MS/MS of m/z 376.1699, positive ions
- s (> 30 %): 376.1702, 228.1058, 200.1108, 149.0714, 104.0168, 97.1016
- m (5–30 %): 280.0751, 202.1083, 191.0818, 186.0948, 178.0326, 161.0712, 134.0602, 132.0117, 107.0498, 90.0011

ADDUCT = [M+H]+
NEUTRAL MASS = 375.1617
CANDIDATE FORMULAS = C27H21NO (+0.8 ppm), C17H19F2N7O (+1.9 ppm), C19H25N3O3S (+2.6 ppm), C13H25ClF3N5O2 (-6.0 ppm); 80 CHNOPSFCl formulas within 10 ppm
FORMULA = C19H25N3O3S
SMILES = COc1cccc(-c2noc(CSCC(=O)NC3CCCCC3C)n2)c1
NAME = 2-({[3-(3-methoxyphenyl)-1,2,4-oxadiazol-5-yl]methyl}sulfanyl)-N-(2-methylcyclohexyl)acetamide
INSTRUMENT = Bruker timsTOF Pro 2
COLLISION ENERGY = stepped 20/40/60 eV
CCS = 192.1
